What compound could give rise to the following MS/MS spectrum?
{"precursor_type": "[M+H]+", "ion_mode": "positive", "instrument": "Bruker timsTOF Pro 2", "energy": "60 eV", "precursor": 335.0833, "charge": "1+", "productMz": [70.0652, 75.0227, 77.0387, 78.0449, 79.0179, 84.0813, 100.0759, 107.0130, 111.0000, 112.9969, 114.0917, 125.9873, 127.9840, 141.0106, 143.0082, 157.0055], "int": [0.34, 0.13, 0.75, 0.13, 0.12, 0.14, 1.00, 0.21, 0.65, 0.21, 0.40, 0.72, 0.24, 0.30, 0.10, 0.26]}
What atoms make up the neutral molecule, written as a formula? C13H19ClN2O4S. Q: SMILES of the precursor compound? COc1cc(S(=O)(=O)NCCN2CCOCC2)ccc1Cl.
